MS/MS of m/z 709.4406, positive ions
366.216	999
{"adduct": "[2M+Na]+", "formula": "C20H29N3O2", "fragments": "366.216 C20H29N3NaO2+", "instrument": "Bruker timsTOF Pro 2", "collision_energy": "20/40/60 eV combined", "ccs": "272.0"}
